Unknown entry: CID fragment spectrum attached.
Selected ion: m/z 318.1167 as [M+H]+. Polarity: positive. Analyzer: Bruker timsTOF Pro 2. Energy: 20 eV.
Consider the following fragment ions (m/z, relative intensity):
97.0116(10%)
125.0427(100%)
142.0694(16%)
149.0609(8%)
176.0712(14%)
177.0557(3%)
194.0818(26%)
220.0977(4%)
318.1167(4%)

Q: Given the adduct [M+H]+, what is the neutral mass? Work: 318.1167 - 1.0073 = 317.1094 Da.
Formula: C17H19NO3S, +2.7 ppm, RDBE 9 (one of 48 candidates at 10 ppm).
Observed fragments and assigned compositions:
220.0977 C12H14NO3+, loss of C5H6S
194.0818 C10H12NO3+, loss of C7H8S
176.0712 C10H10NO2+, loss of C7H10OS
149.0609 C9H9O2+, loss of C8H11NOS
142.0694 C7H12NS+, loss of C10H8O3
125.0427 C7H9S+, loss of C10H11NO3
97.0116 C5H5S+, loss of C12H15NO3
Annotation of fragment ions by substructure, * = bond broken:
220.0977 *C(C)NC(=O)CCc1ccc(C(=O)O)cc1
194.0818 *NC(=O)CCc1ccc(C(=O)O)cc1
176.0712 *NC(=O)CCc1ccc(C(*)=O)cc1
149.0609 *CCc1ccc(C(=O)O)cc1
Final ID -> CC(Cc1cccs1)NC(=O)CCc1ccc(C(=O)O)cc1 | C17H19NO3S
